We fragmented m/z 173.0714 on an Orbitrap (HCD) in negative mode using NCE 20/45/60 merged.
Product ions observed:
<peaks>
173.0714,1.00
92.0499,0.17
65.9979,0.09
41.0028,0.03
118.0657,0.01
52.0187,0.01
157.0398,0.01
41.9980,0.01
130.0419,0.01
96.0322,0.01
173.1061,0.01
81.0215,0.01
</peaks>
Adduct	[M-H]-
Neutral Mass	174.0793
Precursor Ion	C10H9N2O-
Formula	C10H10N2O
Rdbe	7
Np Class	Alkaloids > Anthranilic acid alkaloids
Smiles	CC1=NN(c2ccccc2)C(=O)C1
Name	edaravone
Reported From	Homo sapiens
